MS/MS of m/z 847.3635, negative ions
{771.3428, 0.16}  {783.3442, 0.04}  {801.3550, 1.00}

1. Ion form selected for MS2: [M+HCOO]-
2. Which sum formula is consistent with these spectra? C40H50N8O10
3. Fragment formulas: 801.3550 C40H49N8O10-; 783.3442 C40H47N8O9-
4. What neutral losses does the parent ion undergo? CH2O2 (formic acid from the adduct) to 801.3550
5. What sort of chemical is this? Carboxylic acids and derivatives / Amino acids, peptides, and analogues
6. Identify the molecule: Dermorphin
7. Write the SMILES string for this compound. CC(NC(=O)C(N)Cc1ccc(O)cc1)C(=O)NC(Cc1ccccc1)C(=O)NCC(=O)NC(Cc1ccc(O)cc1)C(=O)N1CCCC1C(=O)NC(CO)C(N)=O
8. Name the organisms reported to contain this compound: Agalychnis callidryas
9. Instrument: Orbitrap ID-X
10. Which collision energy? NCE 15
